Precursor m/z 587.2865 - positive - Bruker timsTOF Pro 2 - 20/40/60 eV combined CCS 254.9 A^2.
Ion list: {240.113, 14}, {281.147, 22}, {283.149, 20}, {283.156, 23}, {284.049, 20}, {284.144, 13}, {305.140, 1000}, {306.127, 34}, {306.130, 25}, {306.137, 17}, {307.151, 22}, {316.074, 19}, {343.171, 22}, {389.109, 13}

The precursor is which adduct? [2M+Na]+. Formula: C16H18N4O. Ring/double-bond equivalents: 10. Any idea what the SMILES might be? CN1CCc2[nH]nc(C(=O)N3Cc4ccccc4C3)c2C1.
